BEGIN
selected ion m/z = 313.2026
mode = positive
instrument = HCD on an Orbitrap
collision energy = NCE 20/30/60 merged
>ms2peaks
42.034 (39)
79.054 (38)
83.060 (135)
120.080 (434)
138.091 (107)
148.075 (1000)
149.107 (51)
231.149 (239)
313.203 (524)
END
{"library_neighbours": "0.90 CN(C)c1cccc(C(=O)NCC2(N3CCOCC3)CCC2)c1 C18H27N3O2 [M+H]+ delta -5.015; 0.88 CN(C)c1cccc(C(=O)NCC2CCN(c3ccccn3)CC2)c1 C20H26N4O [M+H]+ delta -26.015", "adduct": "[M+H]+", "formula": "C18H24N4O", "rdbe": "9", "smiles": "C1CCCC(c2ccnn2C)N1C(=O)c1cccc(N(C)C)c1"}
